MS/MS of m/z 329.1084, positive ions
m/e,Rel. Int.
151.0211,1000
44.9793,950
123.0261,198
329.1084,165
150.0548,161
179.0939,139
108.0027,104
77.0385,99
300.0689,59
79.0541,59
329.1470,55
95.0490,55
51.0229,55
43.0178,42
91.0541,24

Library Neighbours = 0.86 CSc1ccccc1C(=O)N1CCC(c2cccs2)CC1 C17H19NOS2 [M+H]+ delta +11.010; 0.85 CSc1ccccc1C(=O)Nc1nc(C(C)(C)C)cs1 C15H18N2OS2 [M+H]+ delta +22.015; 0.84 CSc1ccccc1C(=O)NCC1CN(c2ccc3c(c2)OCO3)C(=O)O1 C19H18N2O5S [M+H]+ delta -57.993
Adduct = [M]+
Candidate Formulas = C12H18F3NO6 (+1.0 ppm), C18H19NO3S (+1.2 ppm), C13H26Cl2NO2P (+3.4 ppm); 28 CHNOPSFCl formulas within 5 ppm
Formula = C18H19NO3S
Fragments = 300.0689 C16H14NO3S+; 179.0939 C10H13NO2+; 151.0211 C8H7OS+; 150.0548 C8H8NO2+; 123.0261 C7H7S+; 108.0027 C6H4S+; 77.0385 C6H5+; 44.9793 CHS+
Diagnostic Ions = 77.0385 = phenyl
Smiles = CCC1(C)Oc2ccc(NC(=O)c3ccccc3SC)cc2O1
Name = N-(2-ethyl-2-methyl-1,3-benzodioxol-5-yl)-2-(methylsulfanyl)benzamide
Instrument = Orbitrap ID-X, MSn scans merged into one pseudo-MS2
Collision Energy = merged NCE 20/30/40/60
